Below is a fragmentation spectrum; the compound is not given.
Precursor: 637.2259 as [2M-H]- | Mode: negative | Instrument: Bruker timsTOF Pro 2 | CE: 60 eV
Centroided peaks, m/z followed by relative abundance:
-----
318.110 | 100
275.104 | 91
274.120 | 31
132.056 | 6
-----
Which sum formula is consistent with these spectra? C15H17N3O5. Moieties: amide, benzene ring. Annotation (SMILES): O=C(COCC1CCCO1)Nc1cccc(-c2noc(=O)[nH]2)c1.
